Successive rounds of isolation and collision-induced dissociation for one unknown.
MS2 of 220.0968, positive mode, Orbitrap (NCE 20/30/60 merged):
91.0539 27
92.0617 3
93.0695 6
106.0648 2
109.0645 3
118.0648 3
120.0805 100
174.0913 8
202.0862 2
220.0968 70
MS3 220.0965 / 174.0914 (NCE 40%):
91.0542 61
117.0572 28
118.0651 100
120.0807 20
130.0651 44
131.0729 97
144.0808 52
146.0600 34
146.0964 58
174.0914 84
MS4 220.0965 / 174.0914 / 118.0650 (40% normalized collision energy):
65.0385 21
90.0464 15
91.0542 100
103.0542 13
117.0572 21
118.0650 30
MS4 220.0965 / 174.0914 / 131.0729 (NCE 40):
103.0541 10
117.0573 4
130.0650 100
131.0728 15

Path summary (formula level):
C12H14NO3+, minus CH2O2 gives C11H12NO+, minus C3H4O gives C8H8N+
C12H14NO3+, minus CH2O2 gives C11H12NO+, minus C2H3O gives C9H9N+
Question: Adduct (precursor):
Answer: [M+H]+
Question: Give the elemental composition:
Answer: C12H13NO3
Question: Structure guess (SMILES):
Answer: Cc1ccccc1N1CC(C(=O)O)CC1=O
